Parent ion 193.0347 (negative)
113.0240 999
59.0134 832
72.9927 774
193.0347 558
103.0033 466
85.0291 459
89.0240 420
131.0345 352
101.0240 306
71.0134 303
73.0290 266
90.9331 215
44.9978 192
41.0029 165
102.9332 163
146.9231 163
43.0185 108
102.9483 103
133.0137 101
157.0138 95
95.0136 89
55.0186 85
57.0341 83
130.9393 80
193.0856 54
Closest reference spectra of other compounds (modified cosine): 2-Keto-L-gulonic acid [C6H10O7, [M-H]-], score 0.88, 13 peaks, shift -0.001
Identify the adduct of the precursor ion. [M-H]-
What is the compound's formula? C6H10O7
Which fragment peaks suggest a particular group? 113.0240 = hexuronic-acid or hexose ring fragment, 59.0134 = acetate or sugar cross-ring ion
To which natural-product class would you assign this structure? Carbohydrates > Saccharides > Monosaccharides
Canonical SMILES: O=C(O)C1OC(O)C(O)C(O)C1O
What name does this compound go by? D-GlcA
Anyone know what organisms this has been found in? Solanum lycopersicum, Eremurus turkestanicus, Eremurus roseolus, Eremurus luteus, among others
Instrument: Orbitrap ID-X
Collision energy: stepped or merged NCE 15/20/60
